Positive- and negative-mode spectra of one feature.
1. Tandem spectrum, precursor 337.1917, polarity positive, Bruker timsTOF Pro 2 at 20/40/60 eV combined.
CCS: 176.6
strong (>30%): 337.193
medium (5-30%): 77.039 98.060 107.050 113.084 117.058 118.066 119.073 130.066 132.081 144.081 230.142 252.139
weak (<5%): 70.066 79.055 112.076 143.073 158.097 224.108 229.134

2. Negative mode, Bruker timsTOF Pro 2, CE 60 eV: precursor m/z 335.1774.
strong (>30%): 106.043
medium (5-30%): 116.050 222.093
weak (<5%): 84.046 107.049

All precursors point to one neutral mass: 336.1844 from 337.1917 as [M+H]+, 336.1847 from 335.1774 as [M-H]-.
Question: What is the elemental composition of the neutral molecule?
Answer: C21H24N2O2
Question: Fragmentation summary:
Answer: from the [M+H]+ precursor, 144.081 C10H10N+, 132.081 C9H10N+, 118.066 C8H8N+, 107.050 C7H7O+, 98.060 C5H8NO+
Question: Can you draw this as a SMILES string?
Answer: C1(CCN2CCCC2=O)CN(Cc2cccc(O)c2)c2ccccc21
Question: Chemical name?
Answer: 1-(2-{1-[(3-hydroxyphenyl)methyl]-2,3-dihydro-1H-indol-3-yl}ethyl)pyrrolidin-2-one
